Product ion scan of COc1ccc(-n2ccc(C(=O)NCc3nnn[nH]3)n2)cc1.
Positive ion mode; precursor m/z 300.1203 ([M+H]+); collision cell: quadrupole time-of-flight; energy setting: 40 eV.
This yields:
strong (>30%): 158.048 201.067 [C11H9N2O2+]
medium (5-30%): 118.065 121.065 130.053 [C8H6N2+] 141.045 [C9H5N2+] 142.053 [C9H6N2+] 146.060 173.071 [C10H9N2O+] 200.083 [C11H10N3O+]
weak (<5%): 91.054 [C7H7+] 129.045 [C8H5N2+] 145.076 [C9H9N2+] 185.059 186.042
